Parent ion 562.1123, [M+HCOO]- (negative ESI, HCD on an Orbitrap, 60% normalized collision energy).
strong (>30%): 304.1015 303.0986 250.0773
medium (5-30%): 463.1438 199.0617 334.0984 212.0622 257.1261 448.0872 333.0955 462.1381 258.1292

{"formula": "C25H14F7N5", "rdbe": "18", "class": "Pyridazines and derivatives", "smiles": "Fc1ccccc1-c1nc2ccn(Cc3ccc(-c4ccc(C(F)(F)F)cc4C(F)(F)F)nn3)cc-2n1", "name": "Tegobuvir"}
